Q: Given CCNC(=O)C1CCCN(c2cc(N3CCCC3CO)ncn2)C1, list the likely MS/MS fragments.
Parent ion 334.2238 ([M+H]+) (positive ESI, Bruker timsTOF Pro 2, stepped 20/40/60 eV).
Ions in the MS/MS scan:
+++ (over 30%) | 334.2244 [C17H28N5O2+]
++ (5 to 30%) | 289.1664 [C15H21N4O2+]	261.1711 [C14H21N4O+]	271.1558 [C15H19N4O+]	316.2130 [C17H26N5O+]	233.1405 [C12H17N4O+]	189.1144 [C10H13N4+]
+ (up to 5%) | 207.1250 [C10H15N4O+]	203.1293 [C11H15N4+]	177.1143 [C9H13N4+]	161.0855	215.1300 [C12H15N4+]	221.1399 [C11H17N4O+]	243.1603 [C14H19N4+]	149.0843 [C7H9N4+]	202.1204	201.1137 [C11H13N4+]	175.1017
